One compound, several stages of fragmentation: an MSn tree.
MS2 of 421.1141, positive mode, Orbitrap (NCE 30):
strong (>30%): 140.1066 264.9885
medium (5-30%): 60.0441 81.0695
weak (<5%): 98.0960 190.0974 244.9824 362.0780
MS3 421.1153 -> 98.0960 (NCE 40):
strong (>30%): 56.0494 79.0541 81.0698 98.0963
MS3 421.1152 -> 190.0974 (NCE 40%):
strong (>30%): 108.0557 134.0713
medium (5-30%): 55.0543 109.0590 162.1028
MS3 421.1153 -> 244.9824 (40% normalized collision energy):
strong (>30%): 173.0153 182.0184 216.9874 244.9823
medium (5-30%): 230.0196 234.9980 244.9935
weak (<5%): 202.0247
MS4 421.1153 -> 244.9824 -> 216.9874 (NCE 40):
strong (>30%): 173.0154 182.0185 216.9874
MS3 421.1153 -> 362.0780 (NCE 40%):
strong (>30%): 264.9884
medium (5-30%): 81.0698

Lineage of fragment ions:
C21H23ClFN2O2S+ -(C15H11ClFNO2S)-> C6H12N+
C21H23ClFN2O2S+ -(C8H17FN2O)-> C13H6ClOS+ -(CO)-> C12H6ClS+
C21H23ClFN2O2S+ -(C2H5NO)-> C19H18ClFNOS+
ADDUCT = [M+H]+
FORMULA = C21H22ClFN2O2S
NAME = 2-[(4-chlorophenyl)sulfanyl]-N-(4-acetamidocyclohexyl)-6-fluorobenzamide
SMILES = CC(=O)NC1CCC(NC(=O)c2c(F)cccc2Sc2ccc(Cl)cc2)CC1
